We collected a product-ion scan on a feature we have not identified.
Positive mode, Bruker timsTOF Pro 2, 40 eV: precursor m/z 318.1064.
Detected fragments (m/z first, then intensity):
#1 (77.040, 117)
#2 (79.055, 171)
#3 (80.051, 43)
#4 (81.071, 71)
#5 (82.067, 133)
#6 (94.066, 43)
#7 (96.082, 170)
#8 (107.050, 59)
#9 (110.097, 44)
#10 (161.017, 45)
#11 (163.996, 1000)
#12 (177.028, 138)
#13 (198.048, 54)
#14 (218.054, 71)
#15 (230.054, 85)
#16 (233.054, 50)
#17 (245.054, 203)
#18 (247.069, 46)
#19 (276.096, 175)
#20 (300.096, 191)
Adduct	[M+H]+
Formula	C13H14F3N3O3
Smiles	CN1CC2CCC(CC1=O)N2C(=O)c1ncoc1C(F)(F)F
Name	rac-(1R,6S)-3-methyl-9-[5-(trifluoromethyl)-1,3-oxazole-4-carbonyl]-3,9-diazabicyclo[4.2.1]nonan-4-one
